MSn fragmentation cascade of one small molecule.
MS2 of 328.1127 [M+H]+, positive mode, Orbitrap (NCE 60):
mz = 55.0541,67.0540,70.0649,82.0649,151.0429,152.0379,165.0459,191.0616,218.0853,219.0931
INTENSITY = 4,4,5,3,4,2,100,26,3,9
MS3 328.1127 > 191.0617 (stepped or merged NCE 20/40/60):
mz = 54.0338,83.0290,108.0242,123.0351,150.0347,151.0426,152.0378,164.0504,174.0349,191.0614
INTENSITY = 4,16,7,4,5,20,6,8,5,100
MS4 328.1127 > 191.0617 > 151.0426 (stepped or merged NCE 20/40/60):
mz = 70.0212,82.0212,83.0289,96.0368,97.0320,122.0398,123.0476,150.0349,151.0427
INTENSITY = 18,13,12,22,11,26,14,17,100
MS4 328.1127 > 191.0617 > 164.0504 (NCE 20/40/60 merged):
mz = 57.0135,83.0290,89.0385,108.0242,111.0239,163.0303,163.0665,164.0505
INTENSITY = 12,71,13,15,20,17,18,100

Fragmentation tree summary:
C14H19FN3O3S+ -(C4H11NO2S)-> C10H8FN2O+ -(C2H2N)-> C8H6FNO+
C14H19FN3O3S+ -(C4H11NO2S)-> C10H8FN2O+ -(CHN)-> C9H7FNO+
- Formula: C14H18FN3O3S
- What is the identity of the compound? N-[1-(6-fluoro-1,3-benzoxazol-2-yl)piperidin-4-yl]-N-methylmethanesulfonamide
- Best-matching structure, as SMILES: CN(C1CCN(c2nc3ccc(F)cc3o2)CC1)S(C)(=O)=O
